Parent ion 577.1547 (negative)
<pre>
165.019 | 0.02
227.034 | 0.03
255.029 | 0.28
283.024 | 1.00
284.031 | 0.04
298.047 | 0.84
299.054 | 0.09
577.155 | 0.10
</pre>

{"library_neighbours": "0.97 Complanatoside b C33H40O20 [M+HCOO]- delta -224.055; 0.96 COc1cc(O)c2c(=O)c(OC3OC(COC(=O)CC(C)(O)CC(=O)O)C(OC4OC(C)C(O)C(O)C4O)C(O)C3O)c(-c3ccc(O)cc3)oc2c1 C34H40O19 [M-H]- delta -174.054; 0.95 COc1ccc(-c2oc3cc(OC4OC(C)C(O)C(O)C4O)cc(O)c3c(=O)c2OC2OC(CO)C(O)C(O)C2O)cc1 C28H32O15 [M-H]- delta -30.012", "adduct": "[M-H]-", "formula": "C27H30O14", "fragments": "298.047 C16H10O6-, 283.024 C15H7O6-, 255.029 C14H7O5-", "smiles": "C1(OC2OC(C)C(O)C(O)C2O)C(Oc2c(-c3ccc(O)cc3)oc3cc(OC)cc(O)c3c2=O)OC(CO)C1O", "instrument": "Orbitrap ID-X", "collision_energy": "stepped or merged NCE 20/45/60"}
